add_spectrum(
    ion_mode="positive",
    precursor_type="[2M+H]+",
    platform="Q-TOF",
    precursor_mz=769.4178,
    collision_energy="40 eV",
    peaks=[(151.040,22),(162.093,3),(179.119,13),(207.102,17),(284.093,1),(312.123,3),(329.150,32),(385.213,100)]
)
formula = C22H28N2O4
fragments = 385.213 C22H29N2O4+, 329.150 C18H21N2O4+, 207.102 C12H15O3+, 179.119 C10H15N2O+, 162.093 C10H12NO+, 151.040 C8H7O3+
groups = amide, methoxy, benzene ring
smiles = COc1ccc(C(=O)NCc2ccc(C(=O)N(C)C)cc2)c(OCC(C)C)c1
